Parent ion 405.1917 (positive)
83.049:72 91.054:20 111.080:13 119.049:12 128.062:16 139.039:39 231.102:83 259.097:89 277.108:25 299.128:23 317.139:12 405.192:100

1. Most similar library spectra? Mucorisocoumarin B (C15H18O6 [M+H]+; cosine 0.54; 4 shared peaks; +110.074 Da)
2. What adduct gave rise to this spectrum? [M+H]+
3. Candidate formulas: C17H31F3O5S (0.0 ppm), C15H34ClFN4OS2 (-0.6 ppm), C22H28O7 (+2.3 ppm); 57 CHNOPSFCl formulas within 5 ppm
4. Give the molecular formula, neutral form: C22H28O7
5. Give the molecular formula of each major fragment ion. 259.097 C15H15O4+; 231.102 C14H15O3+; 83.049 C5H7O+
6. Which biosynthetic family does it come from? Polyketides > Linear polyketides > Linear polyenes
7. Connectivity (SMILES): COc1cc(=O)oc(C=CC=CC=CC2OC3OC(C)C(C)(O)C3(C)C2O)c1C
8. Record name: Asteltoxin C
9. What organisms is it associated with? Pochonia bulbillosa
10. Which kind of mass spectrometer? Orbitrap ID-X, MSn scans merged into one pseudo-MS2
11. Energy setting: NCE 20/30/40/60 merged
